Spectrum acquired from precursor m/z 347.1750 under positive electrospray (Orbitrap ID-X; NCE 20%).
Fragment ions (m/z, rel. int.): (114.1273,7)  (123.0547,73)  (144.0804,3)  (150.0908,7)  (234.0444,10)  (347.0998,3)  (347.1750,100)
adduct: [M+H]+
formula: C22H22N2O2
smiles: CCOc1ccc(C(Cc2ccccc2)NC(=O)c2ccncc2)cc1
